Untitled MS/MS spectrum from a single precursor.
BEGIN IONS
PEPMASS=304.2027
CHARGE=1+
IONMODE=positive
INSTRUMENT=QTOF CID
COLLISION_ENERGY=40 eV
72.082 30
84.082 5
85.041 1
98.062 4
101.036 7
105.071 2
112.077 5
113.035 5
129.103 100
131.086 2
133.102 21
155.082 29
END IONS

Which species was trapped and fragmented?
[M+H]+
Uncharged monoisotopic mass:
303.1947
What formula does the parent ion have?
C17H26N3O2+
Suggest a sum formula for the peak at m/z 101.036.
C3H5N2O2+
Proposed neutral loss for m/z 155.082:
C10H15N
Candidate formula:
C17H25N3O2
Unsaturation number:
7
Structure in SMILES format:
Cc1cc(C)cc(CCNC(=O)NCC(=O)N2CCCC2)c1
Name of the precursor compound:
1-[2-(3,5-dimethylphenyl)ethyl]-3-[2-oxo-2-(pyrrolidin-1-yl)ethyl]urea
